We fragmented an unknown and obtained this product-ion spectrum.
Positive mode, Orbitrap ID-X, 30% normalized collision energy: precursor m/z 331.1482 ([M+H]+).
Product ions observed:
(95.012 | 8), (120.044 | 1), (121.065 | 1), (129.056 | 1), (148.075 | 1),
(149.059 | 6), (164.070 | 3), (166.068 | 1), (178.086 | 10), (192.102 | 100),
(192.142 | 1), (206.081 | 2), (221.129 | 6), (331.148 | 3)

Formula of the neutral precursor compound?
C18H22N2O2S
Structure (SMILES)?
CCOc1ccccc1C(=O)NCCN1CCc2sccc2C1
